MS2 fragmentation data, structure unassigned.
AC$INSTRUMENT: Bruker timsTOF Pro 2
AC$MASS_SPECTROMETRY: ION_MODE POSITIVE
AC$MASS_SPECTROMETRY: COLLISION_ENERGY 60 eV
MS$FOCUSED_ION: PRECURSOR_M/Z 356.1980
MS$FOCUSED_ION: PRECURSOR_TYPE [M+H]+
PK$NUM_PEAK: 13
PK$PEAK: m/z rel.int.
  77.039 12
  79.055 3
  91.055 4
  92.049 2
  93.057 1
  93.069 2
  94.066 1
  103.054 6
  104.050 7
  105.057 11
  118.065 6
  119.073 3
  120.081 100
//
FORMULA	C20H25N3O3
SMILES	Cc1ccoc1C(=O)NC1CCN(C(=O)CN(C)c2ccccc2)CC1
